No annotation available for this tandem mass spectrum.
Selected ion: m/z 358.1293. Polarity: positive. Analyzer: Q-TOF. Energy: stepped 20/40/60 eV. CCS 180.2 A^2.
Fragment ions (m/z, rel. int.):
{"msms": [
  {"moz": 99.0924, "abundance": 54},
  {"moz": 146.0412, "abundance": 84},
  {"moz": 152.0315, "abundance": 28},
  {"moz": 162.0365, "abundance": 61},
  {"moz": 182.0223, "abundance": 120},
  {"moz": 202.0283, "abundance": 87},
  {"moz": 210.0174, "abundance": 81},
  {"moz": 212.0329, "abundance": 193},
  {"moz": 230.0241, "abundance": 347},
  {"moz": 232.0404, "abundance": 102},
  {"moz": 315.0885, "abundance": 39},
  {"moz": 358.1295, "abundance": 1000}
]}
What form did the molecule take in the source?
[M+H]+
Formula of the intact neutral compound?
C15H15F4N5O
Present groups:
amide, secondary amine, benzene ring, trifluoromethyl, aryl fluoride
Report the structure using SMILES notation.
O=C(c1nnn(-c2cccc(F)c2)c1C(F)(F)F)N1CCCNCC1
